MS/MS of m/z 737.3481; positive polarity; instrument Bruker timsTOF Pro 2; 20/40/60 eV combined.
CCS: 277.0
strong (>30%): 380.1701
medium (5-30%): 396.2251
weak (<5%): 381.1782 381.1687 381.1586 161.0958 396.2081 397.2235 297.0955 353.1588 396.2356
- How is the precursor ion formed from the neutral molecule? [2M+Na]+
- Exact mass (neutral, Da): 357.1801
- Chemical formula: C18H23N5O3
- Structure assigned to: N-[2-(2,3-dihydro-1,4-benzodioxin-6-yl)ethyl]-1-(piperidin-4-yl)-1H-1,2,3-triazole-4-carboxamide
- Please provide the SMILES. O=C(NCCc1ccc2c(c1)OCCO2)c1cn(C2CCNCC2)nn1
